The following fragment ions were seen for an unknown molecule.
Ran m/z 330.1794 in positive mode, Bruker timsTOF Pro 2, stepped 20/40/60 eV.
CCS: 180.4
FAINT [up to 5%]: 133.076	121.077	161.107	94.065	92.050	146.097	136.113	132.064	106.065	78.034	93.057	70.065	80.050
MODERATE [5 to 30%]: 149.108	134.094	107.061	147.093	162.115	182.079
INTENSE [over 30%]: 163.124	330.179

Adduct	[M+H]+
Formula	C16H22F3N3O
Smiles	C1CC(O)(C(F)(F)F)CCN1Cc1ccc(N2CCCC2)nc1
Name	1-{[6-(pyrrolidin-1-yl)pyridin-3-yl]methyl}-4-(trifluoromethyl)piperidin-4-ol
